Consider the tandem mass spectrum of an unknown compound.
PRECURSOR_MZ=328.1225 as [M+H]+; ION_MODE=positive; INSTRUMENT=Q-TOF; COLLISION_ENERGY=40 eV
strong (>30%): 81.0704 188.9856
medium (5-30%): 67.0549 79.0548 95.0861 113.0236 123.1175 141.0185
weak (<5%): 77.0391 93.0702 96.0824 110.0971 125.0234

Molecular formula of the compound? C15H21NO5S
Suggested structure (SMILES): COC(=O)c1coc(S(=O)(=O)N2CCCC3(CCCC3)C2)c1
